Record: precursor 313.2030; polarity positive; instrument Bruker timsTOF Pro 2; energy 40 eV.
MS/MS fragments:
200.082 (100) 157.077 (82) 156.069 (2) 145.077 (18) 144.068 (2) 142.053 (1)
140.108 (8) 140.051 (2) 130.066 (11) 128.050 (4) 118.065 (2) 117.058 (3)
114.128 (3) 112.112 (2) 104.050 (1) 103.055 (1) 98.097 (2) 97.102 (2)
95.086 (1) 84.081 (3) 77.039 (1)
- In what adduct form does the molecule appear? [M+H]+
- Which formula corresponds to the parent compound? C18H24N4O
- Annotated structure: CC1CCCN(C(=O)NCc2cnn(-c3ccccc3)c2)CC1
